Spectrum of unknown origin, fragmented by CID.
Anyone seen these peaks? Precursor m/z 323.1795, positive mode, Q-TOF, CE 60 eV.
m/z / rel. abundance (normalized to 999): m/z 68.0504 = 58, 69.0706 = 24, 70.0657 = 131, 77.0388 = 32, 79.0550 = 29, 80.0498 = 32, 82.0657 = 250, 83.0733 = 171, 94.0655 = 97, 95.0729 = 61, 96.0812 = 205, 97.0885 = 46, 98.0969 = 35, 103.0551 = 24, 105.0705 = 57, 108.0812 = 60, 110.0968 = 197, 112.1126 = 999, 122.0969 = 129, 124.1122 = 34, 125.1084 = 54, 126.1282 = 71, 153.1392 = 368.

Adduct [M+H]+ -> M = 323.1795 - 1.0073 = 322.1722 Da
29 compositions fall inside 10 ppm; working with C17H26N2O2S (+2.2 ppm; RDBE 6).
Product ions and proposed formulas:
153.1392 C9H17N2+, loss of C8H10O2S
112.1126 C7H14N+, loss of C10H13NO2S
110.0968 C7H12N+, loss of C10H15NO2S
96.0812 C6H10N+, loss of C11H17NO2S
83.0733 C5H9N+, loss of C12H18NO2S
82.0657 C5H8N+, loss of C12H19NO2S
70.0657 C4H8N+, loss of C13H19NO2S; pyrrolinium (proline/pyrrolidine immonium)
Cleavage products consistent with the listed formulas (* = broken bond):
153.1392 *N1CCC2(CCN(C)CC2)C1
96.0812 *C1(*)CCN(C)CC1
83.0733 *CCN(C)CC*
Hence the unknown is CCc1ccccc1S(=O)(=O)N1CCC2(CCN(C)CC2)C1, corresponding to C17H26N2O2S.
